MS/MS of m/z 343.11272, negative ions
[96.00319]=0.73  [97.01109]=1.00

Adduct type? [M-H]-. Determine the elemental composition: C18H20N2O3S. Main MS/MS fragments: 97.01109 C5H5S-. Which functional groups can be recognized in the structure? amide; lactam; methoxy; benzene ring; thiophene. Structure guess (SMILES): COc1ccc(N2CC(CNC(=O)Cc3cccs3)CC2=O)cc1. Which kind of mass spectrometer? Orbitrap ID-X. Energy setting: NCE 60.
